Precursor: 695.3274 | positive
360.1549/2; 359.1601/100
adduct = [2M+Na]+
neutral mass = 336.1699
formula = C18H20N6O
rdbe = 12
instrument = Bruker timsTOF Pro 2
collision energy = 60 eV
ccs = 255.3
